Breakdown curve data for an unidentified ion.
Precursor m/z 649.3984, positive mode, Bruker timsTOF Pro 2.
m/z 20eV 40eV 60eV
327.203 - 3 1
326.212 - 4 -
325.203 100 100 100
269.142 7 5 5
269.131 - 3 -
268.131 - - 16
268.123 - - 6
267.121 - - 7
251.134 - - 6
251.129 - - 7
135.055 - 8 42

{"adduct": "[2M+H]+", "fragments": "325.203 C19H25N4O+, 135.055 C7H7N2O+", "formula": "C19H24N4O", "smiles": "CNc1ccc(C(=O)N2CCN(C(C)(C)C)c3ccccc32)cn1"}
